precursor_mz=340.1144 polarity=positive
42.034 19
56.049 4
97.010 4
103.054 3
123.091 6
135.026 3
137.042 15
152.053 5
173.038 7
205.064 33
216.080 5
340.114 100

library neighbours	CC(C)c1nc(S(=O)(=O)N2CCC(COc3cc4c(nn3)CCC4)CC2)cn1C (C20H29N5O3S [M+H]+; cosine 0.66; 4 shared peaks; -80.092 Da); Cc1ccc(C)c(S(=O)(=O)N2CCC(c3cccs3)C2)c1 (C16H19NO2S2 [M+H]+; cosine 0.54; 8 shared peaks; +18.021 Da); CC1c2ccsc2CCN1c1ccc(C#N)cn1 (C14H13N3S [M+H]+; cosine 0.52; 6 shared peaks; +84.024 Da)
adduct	[M+H]+
neutral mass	339.1075
formula	C15H21N3O2S2
precursor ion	C15H22N3O2S2+
fragments	173.038 C6H9N2O2S+, 137.042 C8H9S+, 42.034 C2H4N+
smiles	CC(C)c1nc(S(=O)(=O)N2CCC(c3ccsc3)C2)cn1C
instrument	Orbitrap ID-X
collision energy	NCE 20/45/60 merged
